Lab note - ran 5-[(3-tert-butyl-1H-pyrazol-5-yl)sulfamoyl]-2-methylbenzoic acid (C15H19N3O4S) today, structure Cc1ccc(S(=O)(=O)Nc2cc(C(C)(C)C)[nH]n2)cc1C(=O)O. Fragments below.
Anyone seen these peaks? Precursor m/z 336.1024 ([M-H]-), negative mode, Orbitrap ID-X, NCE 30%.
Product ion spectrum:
(155.0165 | 100); (199.0063 | 19); (336.1007 | 10); (138.1030 | 6); (202.0647 | 4); (63.9620 | 2)
